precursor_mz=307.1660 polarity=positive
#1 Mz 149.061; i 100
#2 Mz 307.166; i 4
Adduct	[M+H]+
Neutral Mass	306.1580
Formula	C16H22N2O4
Fragments	149.061 C9H9O2+
Smiles	COCC1(C(N)=O)CCCN1Cc1ccc2c(c1)OCCO2
Instrument	Bruker timsTOF Pro 2
Collision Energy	20 eV
Ccs	171.6
